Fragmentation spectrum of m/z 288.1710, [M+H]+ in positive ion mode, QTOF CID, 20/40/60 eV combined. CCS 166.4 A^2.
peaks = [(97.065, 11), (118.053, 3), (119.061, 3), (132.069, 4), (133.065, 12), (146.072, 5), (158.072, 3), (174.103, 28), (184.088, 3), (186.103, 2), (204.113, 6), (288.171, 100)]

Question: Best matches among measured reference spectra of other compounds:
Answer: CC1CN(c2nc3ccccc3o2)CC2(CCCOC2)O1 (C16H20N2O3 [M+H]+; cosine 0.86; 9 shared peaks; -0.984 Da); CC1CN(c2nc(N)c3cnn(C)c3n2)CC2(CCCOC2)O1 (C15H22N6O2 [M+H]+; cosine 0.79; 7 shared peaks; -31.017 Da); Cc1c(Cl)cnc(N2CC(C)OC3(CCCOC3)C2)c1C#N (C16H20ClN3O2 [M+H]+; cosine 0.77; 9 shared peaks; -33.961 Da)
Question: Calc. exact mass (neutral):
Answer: 287.1634
Question: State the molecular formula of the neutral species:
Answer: C16H21N3O2
Question: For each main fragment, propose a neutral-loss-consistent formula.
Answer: 204.113 C11H14N3O+, 174.103 C10H12N3+, 97.065 C6H9O+
Question: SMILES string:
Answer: CC1CN(c2nc3ccccc3[nH]2)CC2(CCCOC2)O1
